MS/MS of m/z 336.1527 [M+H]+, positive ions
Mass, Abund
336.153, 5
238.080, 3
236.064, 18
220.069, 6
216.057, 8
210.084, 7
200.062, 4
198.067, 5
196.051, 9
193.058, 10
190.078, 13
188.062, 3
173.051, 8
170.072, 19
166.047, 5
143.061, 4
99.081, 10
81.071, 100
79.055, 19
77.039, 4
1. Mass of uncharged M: 335.1445
2. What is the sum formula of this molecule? C17H19F2N3O2
3. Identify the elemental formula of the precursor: C17H20F2N3O2+
4. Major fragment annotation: 236.064 C11H8F2N3O+, 170.072 C10H8N3+, 81.071 C6H9+
5. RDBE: 9
6. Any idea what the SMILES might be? n1(-c2ccccc2)ncc(NC(=O)C2CCC(CC)O2)c1C(F)F
7. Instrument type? Bruker timsTOF Pro 2
8. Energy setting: 40 eV
9. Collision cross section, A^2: 179.3
